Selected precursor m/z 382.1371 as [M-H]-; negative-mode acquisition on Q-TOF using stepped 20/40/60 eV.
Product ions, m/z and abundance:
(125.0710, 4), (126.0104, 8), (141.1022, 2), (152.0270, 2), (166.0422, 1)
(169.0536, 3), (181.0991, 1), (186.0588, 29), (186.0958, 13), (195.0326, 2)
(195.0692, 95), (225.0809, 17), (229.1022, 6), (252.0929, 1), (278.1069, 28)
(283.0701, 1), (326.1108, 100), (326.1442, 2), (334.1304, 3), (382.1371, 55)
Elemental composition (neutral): C18H26ClN3O2S
What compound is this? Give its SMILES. CCC(=O)NC(CCSC)C(=O)N1CCN(c2cccc(Cl)c2)CC1
